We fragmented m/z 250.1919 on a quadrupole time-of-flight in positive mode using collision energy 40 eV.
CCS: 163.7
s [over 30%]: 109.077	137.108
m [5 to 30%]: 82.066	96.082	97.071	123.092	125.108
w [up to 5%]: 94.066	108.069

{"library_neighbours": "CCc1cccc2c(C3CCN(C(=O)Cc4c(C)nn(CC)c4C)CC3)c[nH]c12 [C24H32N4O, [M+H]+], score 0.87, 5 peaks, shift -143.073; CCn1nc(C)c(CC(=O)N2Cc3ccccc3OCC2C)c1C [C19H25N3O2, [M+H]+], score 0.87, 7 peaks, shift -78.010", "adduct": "[M+H]+", "candidate_formulas": "C14H23N3O (+2.1 ppm), C11H24FN3O2 (-2.5 ppm), C13H28ClNO (-5.3 ppm); 5 CHNOPSFCl formulas within 10 ppm", "formula": "C14H23N3O", "smiles": "CCn1nc(C)c(CNC(=O)C2CC2(C)C)c1C"}
